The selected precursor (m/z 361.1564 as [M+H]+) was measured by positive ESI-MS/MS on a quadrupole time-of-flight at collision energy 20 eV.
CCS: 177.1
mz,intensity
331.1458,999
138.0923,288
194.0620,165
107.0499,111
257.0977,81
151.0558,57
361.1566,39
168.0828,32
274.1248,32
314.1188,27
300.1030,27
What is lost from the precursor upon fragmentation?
CH2O (formaldehyde) to 331.1458
What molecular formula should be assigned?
C19H21FN2O4
Putative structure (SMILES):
CN(Cc1cccc(O)c1)C(=O)NCCc1cc(F)cc2c1OCOC2
